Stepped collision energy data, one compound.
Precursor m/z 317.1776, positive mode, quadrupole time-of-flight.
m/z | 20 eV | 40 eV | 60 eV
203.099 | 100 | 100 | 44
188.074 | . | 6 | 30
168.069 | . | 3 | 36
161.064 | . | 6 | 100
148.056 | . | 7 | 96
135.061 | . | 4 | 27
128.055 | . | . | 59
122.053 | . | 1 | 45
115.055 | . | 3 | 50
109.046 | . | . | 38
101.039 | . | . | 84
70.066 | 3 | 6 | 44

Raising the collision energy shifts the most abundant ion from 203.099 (C12H12FN2+) to 161.064 (C10H8FN+).
Q: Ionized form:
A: [M+H]+
Q: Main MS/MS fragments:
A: 203.099 C12H12FN2+, 188.074 C11H9FN2+, 161.064 C10H8FN+, 148.056 C9H7FN+, 122.053 C8H7F+, 109.046 C7H6F+, 70.066 C4H8N+
Q: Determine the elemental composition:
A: C17H21FN4O
Q: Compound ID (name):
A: N-{1-[3-fluoro-4-(4-methyl-1H-pyrazol-1-yl)phenyl]ethyl}pyrrolidine-2-carboxamide
Q: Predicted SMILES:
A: Cc1cnn(-c2ccc(C(C)NC(=O)C3CCCN3)cc2F)c1
